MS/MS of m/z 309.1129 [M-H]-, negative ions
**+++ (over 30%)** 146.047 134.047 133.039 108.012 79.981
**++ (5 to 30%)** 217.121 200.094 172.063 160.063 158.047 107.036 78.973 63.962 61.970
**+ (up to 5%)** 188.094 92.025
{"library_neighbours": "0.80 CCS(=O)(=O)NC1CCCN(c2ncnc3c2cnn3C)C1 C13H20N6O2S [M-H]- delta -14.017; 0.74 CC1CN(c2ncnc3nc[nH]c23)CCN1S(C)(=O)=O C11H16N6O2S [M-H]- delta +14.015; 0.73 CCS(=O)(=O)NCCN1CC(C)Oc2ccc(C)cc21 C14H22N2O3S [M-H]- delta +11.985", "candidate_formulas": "C7H18F4N6OS (+0.9 ppm), C11H22N2O6S (+1.0 ppm), C12H18N6O2S (-3.3 ppm), C14H21F3O2S (-4.1 ppm), C10H17F3N6S (+4.6 ppm); 25 CHNOPSFCl formulas within 5 ppm", "formula": "C12H18N6O2S", "fragments": "146.047 C6H4N5-, 134.047 C5H4N5-, 133.039 C5H3N5-, 108.012 C2H6NO2S-, 79.981 H2NO2S-", "rdbe": "7", "smiles": "CCS(=O)(=O)NC1CCN(c2ncnc3nc[nH]c23)CC1", "instrument": "Orbitrap ID-X", "collision_energy": "NCE 60"}
